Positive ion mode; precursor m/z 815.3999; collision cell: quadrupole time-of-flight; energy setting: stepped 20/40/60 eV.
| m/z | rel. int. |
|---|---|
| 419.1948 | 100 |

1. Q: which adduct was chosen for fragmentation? [2M+Na]+
2. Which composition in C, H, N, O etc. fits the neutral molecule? C23H28N2O4
3. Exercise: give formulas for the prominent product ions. 419.1948 C23H28N2NaO4+
